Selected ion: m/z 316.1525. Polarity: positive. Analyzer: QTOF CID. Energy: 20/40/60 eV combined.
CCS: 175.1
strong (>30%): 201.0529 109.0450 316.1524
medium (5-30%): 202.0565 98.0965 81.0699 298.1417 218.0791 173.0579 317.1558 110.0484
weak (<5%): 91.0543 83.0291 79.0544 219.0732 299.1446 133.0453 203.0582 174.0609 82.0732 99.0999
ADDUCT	[M+H]+
NEUTRAL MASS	315.1446
FORMULA	C16H20F3NO2
NEUTRAL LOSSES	H2O (water) to 298.1417
DIAGNOSTIC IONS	91.0543 = benzyl/tropylium
SMILES	O=C(NC1CCCC1CO)c1ccc(CCC(F)(F)F)cc1
